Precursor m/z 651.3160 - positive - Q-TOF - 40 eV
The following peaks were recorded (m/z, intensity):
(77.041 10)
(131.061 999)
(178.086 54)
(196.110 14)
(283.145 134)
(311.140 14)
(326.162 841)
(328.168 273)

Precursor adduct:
[2M+H]+
Chemical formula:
C17H19N5O2
Substructures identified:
amide; benzene ring; imidazole; pyrazole
Deduced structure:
CC1Cc2c(C(=O)NCc3ccc4[nH]cnc4c3)n[nH]c2C(C)O1
